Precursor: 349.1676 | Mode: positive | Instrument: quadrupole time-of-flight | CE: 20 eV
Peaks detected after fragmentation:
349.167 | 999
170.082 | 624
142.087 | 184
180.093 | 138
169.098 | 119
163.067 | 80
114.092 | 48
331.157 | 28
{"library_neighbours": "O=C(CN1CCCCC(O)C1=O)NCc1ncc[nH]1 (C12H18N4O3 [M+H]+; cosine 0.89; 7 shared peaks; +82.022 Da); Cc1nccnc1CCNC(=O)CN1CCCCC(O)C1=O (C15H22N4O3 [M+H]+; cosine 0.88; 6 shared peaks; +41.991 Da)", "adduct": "[M+H]+", "neutral_mass": "348.1598", "formula": "C17H21FN4O3", "fragments": "180.093 C9H11FN3+, 170.082 C8H12NO3+, 169.098 C8H13N2O2+, 163.067 C9H8FN2+, 142.087 C7H12NO2+", "rdbe": "9", "smiles": "O=C(CN1CCCCC(O)C1=O)NCCc1nc2cc(F)ccc2[nH]1"}
